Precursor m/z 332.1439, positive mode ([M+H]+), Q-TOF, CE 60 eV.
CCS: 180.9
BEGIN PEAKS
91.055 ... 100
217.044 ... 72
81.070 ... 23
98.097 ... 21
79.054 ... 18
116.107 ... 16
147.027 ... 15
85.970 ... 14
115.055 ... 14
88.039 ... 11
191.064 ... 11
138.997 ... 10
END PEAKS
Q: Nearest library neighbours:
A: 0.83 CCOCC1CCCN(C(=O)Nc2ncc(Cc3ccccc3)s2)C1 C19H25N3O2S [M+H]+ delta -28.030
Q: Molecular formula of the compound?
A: C17H21N3O2S
Q: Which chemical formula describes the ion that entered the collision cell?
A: C17H22N3O2S+
Q: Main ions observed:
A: 217.044 C11H9N2OS+; 91.055 C7H7+; 81.070 C6H9+
Q: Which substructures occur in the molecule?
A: alcohol, urea, benzene ring, piperidine, thiazole
Q: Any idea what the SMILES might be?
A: O=C(Nc1ncc(Cc2ccccc2)s1)N1CCCC(CO)C1
Q: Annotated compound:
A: N-(5-benzyl-1,3-thiazol-2-yl)-3-(hydroxymethyl)piperidine-1-carboxamide
